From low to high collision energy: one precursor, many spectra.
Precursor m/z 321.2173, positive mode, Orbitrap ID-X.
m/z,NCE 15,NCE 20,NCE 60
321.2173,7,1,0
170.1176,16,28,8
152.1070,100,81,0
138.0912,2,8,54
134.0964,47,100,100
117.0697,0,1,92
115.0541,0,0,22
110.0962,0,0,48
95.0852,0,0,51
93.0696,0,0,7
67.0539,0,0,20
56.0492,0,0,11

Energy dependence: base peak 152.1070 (C9H14NO+) at low CE -> 134.0964 (C9H12N+) at high CE.
adduct: [M+H]+
fragments: 170.1176 C9H16NO2+; 152.1070 C9H14NO+; 138.0912 C8H12NO+; 134.0964 C9H12N+; 117.0697 C9H9+; 115.0541 C9H7+; 110.0962 C7H12N+; 95.0852 C7H11+
formula: C18H28N2O3
smiles: COC(C1CCCN1)C(C)C(=O)NC(C)C(O)c1ccccc1
name: Dap-NE
